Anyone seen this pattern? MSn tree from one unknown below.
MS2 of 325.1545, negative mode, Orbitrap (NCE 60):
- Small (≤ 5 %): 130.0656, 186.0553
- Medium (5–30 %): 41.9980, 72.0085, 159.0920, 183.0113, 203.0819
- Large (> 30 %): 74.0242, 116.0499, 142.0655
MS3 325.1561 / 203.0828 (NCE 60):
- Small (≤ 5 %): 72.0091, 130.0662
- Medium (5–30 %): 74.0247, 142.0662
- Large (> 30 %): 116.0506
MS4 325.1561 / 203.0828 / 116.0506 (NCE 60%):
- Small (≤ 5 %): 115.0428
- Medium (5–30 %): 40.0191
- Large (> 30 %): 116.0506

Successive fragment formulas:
C19H21N2O3-, minus C8H10O gives C11H11N2O2-, minus C3H5NO2 gives C8H6N-
{"adduct": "[M-H]-", "formula": "C19H22N2O3", "smiles": "O=C(CC1=CCCCC1)NC(Cc1c[nH]c2ccccc12)C(=O)O"}
